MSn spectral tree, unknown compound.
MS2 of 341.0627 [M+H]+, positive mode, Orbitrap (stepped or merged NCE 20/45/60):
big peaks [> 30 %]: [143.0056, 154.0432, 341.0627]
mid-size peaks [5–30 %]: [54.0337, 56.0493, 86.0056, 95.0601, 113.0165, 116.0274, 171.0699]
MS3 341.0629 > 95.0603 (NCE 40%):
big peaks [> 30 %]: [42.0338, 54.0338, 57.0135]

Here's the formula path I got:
C14H15ClFN4OS+ -(C9H8ClFN2OS)-> C5H7N2+
Identify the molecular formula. C14H14ClFN4OS
Suggested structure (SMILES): Cc1nnc(N2CC(NC(=O)Cc3c(F)cccc3Cl)C2)s1
Give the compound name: 2-(2-Chloro-6-fluorophenyl)-N-[1-(5-methyl-1,3,4-thiadiazol-2-yl)azetidin-3-yl]acetamide
